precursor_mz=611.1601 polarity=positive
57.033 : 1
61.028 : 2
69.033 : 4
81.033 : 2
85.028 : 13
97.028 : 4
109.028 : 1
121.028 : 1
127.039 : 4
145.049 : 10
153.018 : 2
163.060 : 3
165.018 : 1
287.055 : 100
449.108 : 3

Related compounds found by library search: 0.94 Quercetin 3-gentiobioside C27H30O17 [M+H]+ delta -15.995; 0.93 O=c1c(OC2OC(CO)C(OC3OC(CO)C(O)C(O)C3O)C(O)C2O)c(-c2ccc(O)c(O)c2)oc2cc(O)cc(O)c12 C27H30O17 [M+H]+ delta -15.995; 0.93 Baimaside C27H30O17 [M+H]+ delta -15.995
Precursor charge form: [M+H]+
Formulas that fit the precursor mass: C27H30O16 (-0.9 ppm), C34H23N6O4P (+1.6 ppm), C32H27ClN6O3S (-4.2 ppm), C21H32F2O18 (-4.7 ppm); 514 CHNOPSFCl formulas within 5 ppm
Give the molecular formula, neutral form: C27H30O16
Best-matching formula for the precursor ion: C27H31O16+
How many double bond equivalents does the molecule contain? 13
What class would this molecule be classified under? Phenylpropanoids and polyketides / Flavonoids
What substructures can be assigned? phenol, alcohol, glycoside, benzene ring
Substance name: Kaempferol 3-O-gentiobioside
2D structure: O=c1c(OC2OC(COC3OC(CO)C(O)C(O)C3O)C(O)C(O)C2O)c(-c2ccc(O)cc2)oc2cc(O)cc(O)c12
Instrument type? Orbitrap ID-X
Collision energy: merged NCE 15/20/60
